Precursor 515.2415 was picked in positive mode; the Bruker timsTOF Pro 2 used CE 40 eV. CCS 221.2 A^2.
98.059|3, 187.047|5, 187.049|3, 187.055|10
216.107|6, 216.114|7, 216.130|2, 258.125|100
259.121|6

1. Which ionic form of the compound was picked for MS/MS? [2M+H]+
2. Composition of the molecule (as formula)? C14H15N3O2
3. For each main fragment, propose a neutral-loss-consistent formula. 258.125 C14H16N3O2+, 216.114 C12H14N3O+, 187.049 C10H7N2O2+, 98.059 C5H8NO+
4. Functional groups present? amide, benzene ring, pyrrolidine
5. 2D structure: Cc1nc(-c2cccc(C(=O)N3CCCC3)c2)no1
